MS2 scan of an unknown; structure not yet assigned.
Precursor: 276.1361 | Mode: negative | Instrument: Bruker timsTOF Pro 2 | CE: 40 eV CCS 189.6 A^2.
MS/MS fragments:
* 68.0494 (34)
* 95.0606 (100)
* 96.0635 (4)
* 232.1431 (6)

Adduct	[M-H]-
Fragments	95.0606 C5H7N2-; 68.0494 C4H6N-
Formula	C14H19N3O3
Rdbe	7
Smiles	Cc1cnn(C)c1C(=O)N1CCC2(C(=O)O)CCCC12
Name	rac-(3aR,6aS)-1-(1,4-dimethyl-1H-pyrazole-5-carbonyl)-octahydrocyclopenta[b]pyrrole-3a-carboxylic acid
